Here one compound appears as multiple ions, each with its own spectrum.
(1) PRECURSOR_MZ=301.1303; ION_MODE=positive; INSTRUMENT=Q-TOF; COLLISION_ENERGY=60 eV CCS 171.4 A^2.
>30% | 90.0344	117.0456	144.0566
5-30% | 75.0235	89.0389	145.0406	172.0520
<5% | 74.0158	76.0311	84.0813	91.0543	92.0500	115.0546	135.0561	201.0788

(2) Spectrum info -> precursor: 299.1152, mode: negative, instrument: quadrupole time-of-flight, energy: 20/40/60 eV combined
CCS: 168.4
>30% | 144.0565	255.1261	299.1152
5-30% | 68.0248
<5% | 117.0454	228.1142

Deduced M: 300.1230 from 301.1303 as [M+H]+, 300.1225 from 299.1152 as [M-H]-.
- Predicted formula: C15H16N4O3
- Fragmentation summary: from the [M+H]+ precursor, 172.0520 C9H6N3O+, 144.0566 C8H6N3+, 90.0344 C6H4N+, 89.0389 C7H5+, 75.0235 C6H3+
- Annotation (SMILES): O=C(O)C1CCCN(C(=O)c2cccc(-n3cncn3)c2)C1
